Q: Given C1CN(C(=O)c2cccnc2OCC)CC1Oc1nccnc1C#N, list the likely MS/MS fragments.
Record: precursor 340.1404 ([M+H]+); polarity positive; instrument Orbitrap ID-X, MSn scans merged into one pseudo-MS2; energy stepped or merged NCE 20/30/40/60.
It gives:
Tall (>30%): 112.0392 [C5H6NO2+]; 122.0235 [C6H4NO2+]; 140.0341; 150.0547 [C8H8NO2+]
Medium (5-30%): 70.0650 [C4H8N+]; 78.0337 [C5H4N+]; 312.1093 [C15H14N5O3+]; 340.1398 [C17H18N5O3+]
